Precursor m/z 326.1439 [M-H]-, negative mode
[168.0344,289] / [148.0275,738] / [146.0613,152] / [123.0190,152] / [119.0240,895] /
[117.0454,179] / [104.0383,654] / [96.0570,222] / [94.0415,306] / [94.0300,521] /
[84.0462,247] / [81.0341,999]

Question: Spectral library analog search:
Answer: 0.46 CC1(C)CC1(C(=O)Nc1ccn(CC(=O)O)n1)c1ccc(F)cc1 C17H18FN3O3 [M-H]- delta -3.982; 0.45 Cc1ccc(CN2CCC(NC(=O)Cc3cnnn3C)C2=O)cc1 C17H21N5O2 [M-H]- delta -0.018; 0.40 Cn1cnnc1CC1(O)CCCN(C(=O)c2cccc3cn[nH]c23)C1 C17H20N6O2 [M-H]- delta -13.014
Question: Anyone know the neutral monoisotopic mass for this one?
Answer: 327.1507
Question: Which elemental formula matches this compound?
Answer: C14H19F2N5O2
Question: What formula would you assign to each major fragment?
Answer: 119.0240 C6H3N2O-, 94.0415 C4H4N3-, 94.0300 C5H4NO-, 84.0462 C4H6NO-, 81.0341 C5H5O-
Question: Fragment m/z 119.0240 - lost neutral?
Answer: C8H15F2N3O
Question: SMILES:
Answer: Cn1ccc(N2CCCC(NC(=O)NC3CC(F)(F)C3)C2=O)n1
Question: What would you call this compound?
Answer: 3-(3,3-difluorocyclobutyl)-1-[1-(1-methyl-1H-pyrazol-3-yl)-2-oxopiperidin-3-yl]urea
Question: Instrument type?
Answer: Bruker timsTOF Pro 2
Question: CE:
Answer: 60 eV
Question: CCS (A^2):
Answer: 178.7
